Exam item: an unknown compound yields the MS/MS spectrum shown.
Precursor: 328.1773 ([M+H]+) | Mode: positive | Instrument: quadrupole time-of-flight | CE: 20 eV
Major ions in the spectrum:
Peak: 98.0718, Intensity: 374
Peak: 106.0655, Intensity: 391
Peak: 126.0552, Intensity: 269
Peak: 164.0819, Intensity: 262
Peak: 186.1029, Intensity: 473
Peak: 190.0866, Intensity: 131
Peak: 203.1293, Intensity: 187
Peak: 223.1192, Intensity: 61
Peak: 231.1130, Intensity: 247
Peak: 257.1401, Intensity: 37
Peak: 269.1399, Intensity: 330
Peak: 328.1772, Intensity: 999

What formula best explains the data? C17H21N5O2
functional_groups: amide; benzene ring
Translate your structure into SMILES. CC(=O)N1CC(C(=O)NC(c2ccccc2)c2nnc(C)n2C)C1
